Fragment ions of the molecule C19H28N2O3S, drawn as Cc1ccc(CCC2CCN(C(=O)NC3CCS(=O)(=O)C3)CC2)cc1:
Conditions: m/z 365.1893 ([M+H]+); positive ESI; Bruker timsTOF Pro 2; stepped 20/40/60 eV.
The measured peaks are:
77.0392 5.1 [C6H5+]
79.0548 5.4 [C6H7+]
105.0704 90.9 [C8H9+]
119.0859 5.1 [C9H11+]
131.0859 38.4 [C10H11+]
143.0859 5.7 [C11H11+]
145.1015 21.0 [C11H13+]
159.1173 7.3 [C12H15+]
185.1329 18.5 [C14H17+]
187.1485 13.4 [C14H19+]
230.1545 100.0 [C15H20NO+]
365.1899 6.6 [C19H29N2O3S+]
